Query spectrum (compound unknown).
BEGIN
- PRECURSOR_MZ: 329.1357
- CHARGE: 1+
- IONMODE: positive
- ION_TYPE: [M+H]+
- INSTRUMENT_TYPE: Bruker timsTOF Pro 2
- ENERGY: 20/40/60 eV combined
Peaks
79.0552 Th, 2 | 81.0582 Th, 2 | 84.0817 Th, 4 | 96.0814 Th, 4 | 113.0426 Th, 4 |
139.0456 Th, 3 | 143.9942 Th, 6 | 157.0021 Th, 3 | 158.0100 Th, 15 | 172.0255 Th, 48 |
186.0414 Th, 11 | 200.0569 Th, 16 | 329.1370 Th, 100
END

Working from [M+H]+: M = 329.1357 - 1.0073 = 328.1284 Da.
Taking C15H24N2O2S2 from the 56 candidates at 10 ppm (+1.5 ppm error, RDBE 5).
Fragment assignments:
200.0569 C9H14NS2+, loss of C6H11NO2
186.0414 C8H12NS2+, loss of C7H13NO2
172.0255 C7H10NS2+, loss of C8H15NO2
158.0100 C6H8NS2+, loss of C9H17NO2
143.9942 C5H6NS2+, loss of C10H19NO2
96.0814 C6H10N+, loss of C9H15NO2S2
84.0817 C5H10N+, loss of C10H15NO2S2; tetrahydropyridinium (piperidine type)
Fragmentation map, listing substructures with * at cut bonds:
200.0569 *C(CC)c1sc(SCC)nc1C
158.0100 *c1sc(SCC)nc1C
84.0817 *C1CCCN(*)C1
Annotated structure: 2-[2-(ethylsulfanyl)-4-methyl-1,3-thiazol-5-yl]-1-(3-hydroxypiperidin-1-yl)butan-1-one (C15H24N2O2S2), CCSc1nc(C)c(C(CC)C(=O)N2CCCC(O)C2)s1
